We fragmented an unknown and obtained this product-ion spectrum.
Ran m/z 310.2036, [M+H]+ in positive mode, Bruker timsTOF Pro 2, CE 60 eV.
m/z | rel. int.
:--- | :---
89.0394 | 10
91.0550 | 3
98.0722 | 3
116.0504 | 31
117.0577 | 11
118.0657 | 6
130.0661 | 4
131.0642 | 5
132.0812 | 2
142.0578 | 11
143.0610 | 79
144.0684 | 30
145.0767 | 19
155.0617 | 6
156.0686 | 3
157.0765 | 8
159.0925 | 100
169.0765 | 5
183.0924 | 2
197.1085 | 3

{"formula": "C18H23N5", "smiles": "Cc1nc(C)n(CC2CCCN(c3ccc(C#N)cc3C)C2)n1"}
